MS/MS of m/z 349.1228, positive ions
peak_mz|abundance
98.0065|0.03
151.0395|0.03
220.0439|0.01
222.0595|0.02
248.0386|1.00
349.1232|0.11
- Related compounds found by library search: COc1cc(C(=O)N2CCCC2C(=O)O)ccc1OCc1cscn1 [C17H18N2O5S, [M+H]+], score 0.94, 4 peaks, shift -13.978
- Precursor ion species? [M+H]+
- Which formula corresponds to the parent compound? C17H20N2O4S
- Neutral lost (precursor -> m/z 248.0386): C5H11NO
- Double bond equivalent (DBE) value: 9
- Which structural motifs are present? amide, methoxy, benzene ring, thiazole
- In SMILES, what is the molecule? COc1cc(C(=O)NCC2CCCO2)ccc1OCc1cscn1
- State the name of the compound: 3-methoxy-N-[(oxolan-2-yl)methyl]-4-[(1,3-thiazol-4-yl)methoxy]benzamide
- Instrument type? Bruker timsTOF Pro 2
- Collision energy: 20 eV
- Collision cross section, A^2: 188.9
